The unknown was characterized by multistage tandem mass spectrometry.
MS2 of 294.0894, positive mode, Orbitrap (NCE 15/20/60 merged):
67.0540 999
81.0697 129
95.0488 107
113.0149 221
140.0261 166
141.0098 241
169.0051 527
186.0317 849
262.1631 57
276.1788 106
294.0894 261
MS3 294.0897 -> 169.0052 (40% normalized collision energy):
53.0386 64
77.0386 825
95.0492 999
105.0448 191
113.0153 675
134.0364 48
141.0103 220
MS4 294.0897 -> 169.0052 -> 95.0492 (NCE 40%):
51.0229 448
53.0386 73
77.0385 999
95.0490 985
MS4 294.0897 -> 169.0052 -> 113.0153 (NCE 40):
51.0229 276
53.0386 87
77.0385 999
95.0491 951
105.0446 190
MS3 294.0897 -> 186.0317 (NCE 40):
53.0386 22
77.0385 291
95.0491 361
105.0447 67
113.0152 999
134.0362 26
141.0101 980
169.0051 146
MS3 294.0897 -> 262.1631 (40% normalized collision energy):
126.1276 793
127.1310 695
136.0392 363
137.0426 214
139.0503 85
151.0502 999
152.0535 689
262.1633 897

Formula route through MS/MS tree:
C15H17ClNO3+ -(C7H11NO)-> C8H6ClO2+ -(C2O2)-> C6H6Cl+
C15H17ClNO3+ -(C7H8O)-> C8H9ClNO2+
So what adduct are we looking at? [M+H]+
Empirical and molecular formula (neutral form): C15H16ClNO3
Structural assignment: C1=CC(CC(=O)NC(C(=O)O)c2ccc(Cl)cc2)CC1
